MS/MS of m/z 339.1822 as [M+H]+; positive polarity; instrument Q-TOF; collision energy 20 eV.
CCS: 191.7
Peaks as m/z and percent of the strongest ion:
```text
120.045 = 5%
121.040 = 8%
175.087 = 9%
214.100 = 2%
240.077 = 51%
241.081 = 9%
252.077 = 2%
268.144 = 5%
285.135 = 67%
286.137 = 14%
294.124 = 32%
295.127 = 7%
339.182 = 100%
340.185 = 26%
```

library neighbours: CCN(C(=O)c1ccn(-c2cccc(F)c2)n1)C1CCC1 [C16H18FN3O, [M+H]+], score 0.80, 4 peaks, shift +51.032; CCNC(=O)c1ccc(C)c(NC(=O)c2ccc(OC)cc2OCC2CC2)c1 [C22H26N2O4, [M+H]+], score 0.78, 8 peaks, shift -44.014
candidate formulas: C10H24FN8O2P (+1.6 ppm), C19H22N4O2 (+1.9 ppm), C13H24F2N4O4 (-4.8 ppm), C16H26N4O2S (-8.1 ppm); 39 CHNOPSFCl formulas within 10 ppm
formula: C19H22N4O2
fragments: 294.124 C17H16N3O2+, 285.135 C15H17N4O2+, 240.077 C13H10N3O2+, 175.087 C10H11N2O+, 121.040 C6H5N2O+
groups: amide; benzene ring; pyridine
smiles: CCNC(=O)c1ccc(NC(=O)c2ccc(NCC3CC3)nc2)cc1
